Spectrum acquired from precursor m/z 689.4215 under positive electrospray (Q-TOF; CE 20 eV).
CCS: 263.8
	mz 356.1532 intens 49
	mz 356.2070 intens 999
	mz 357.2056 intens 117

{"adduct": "[2M+Na]+", "neutral_mass": "333.2165", "formula": "C17H27N5O2"}
